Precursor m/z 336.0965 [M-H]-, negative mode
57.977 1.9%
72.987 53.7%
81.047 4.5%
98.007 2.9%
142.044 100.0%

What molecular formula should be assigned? C14H19N5OS2. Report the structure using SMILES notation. CCCc1nnc(NC(=O)NC(c2ncc(C)s2)C2CC2)s1. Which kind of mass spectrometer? Bruker timsTOF Pro 2. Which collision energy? 40 eV. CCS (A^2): 190.0.
